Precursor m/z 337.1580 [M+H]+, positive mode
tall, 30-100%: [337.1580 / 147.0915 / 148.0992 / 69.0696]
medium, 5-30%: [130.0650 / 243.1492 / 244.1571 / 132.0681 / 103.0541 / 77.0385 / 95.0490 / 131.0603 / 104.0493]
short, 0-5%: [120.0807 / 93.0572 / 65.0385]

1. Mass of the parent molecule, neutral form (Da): 336.1508
2. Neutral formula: C17H24N2O3S
3. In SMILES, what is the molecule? CCS(=O)(=O)N1CCCc2ccc(NC(=O)C3CCCC3)cc21
4. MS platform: Orbitrap ID-X, MSn scans merged into one pseudo-MS2
5. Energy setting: stepped or merged NCE 20/40/45/60
